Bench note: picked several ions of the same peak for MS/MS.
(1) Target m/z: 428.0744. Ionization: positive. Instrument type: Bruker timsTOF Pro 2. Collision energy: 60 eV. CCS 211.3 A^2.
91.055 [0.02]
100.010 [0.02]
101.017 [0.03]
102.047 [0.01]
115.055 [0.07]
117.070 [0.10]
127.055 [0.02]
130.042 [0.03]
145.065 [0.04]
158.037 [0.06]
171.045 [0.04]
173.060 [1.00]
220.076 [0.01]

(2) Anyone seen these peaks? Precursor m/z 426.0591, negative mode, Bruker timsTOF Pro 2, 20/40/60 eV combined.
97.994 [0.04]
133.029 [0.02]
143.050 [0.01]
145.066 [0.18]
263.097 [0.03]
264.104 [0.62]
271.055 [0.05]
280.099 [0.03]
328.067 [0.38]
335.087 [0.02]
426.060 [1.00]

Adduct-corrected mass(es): 427.0671 from 428.0744 as [M+H]+; 427.0664 from 426.0591 as [M-H]-.
{"formula": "C20H17N3O4S2", "fragments": "from the [M-H]- precursor, 328.067 C17H14NO4S-, 271.055 C14H11N2O2S-, 264.104 C17H14NO2-, 145.066 C10H9O-, 97.994 C3H2N2S-", "smiles": "CCc1oc2ccccc2c1C(=O)Nc1ccc(S(=O)(=O)Nc2nccs2)cc1", "name": "2-ethyl-N-{4-[(1,3-thiazol-2-yl)sulfamoyl]phenyl}-1-benzofuran-3-carboxamide"}
